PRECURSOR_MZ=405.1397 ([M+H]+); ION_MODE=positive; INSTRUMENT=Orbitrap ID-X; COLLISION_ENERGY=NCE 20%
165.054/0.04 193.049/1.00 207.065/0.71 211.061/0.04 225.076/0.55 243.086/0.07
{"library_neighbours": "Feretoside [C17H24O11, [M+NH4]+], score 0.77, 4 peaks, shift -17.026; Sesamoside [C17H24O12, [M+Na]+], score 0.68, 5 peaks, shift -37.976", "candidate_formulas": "C13H29ClN4O4S2 (+1.4 ppm), C17H24O11 (+1.4 ppm), C15H25F4N2O2PS (+3.4 ppm); 85 CHNOPSFCl formulas within 5 ppm", "formula": "C17H24O11", "class": "Lipids and lipid-like molecules > Prenol lipids > Terpene glycosides", "np_class": "Terpenoids; Monoterpenoids; Iridoids monoterpenoids", "name": "Hastatoside", "smiles": "COC(=O)C1=COC(OC2OC(CO)C(O)C(O)C2O)C2C(C)CC(=O)C12O", "main_family": "Verbenaceae"}
